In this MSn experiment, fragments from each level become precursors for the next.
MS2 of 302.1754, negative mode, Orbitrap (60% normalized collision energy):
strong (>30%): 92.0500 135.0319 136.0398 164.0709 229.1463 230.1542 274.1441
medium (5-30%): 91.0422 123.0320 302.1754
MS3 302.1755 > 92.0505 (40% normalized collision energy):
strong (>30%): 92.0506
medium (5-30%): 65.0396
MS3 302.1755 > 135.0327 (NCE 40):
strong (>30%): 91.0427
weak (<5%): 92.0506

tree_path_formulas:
C18H24NO3- -(C12H18O3)-> C6H6N-
C18H24NO3- -(C11H19O)-> C7H5NO2-
Adduct: [M-H]-
Formula: C18H25NO3
Smiles: CCOC(=O)c1ccc(NC(=O)CCC2CCCCC2)cc1
